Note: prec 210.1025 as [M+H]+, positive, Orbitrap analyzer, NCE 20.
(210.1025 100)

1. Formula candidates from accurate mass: C13H11N3 (-0.4 ppm), C5H15N5O2S (+2.8 ppm)
2. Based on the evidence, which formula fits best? C13H11N3
